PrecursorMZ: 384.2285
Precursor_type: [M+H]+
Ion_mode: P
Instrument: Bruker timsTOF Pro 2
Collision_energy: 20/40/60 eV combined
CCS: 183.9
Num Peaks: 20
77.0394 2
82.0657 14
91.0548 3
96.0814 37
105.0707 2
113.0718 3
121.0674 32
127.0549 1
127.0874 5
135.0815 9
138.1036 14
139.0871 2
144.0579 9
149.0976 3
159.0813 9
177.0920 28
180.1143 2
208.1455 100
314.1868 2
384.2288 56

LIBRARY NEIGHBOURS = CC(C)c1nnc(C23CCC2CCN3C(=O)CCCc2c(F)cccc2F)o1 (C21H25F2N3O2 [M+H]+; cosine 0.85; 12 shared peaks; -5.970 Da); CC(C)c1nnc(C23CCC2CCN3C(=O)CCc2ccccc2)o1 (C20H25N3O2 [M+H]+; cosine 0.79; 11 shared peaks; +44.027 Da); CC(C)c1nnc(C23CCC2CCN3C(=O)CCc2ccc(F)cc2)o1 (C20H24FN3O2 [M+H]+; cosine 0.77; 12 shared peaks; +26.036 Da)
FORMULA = C22H29N3O3
GROUPS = amide; methoxy; benzene ring; pyrrolidine
SMILES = COc1ccc(CCCC(=O)N2CCC3CCC32c2nnc(C(C)C)o2)cc1
